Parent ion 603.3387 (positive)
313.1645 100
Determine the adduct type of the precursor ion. [2M+Na]+. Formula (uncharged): C15H22N4O2. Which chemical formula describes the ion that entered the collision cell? C30H44N8NaO4+. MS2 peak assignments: 313.1645 C15H22N4NaO2+. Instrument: Bruker timsTOF Pro 2. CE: 60 eV. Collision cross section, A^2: 246.1.
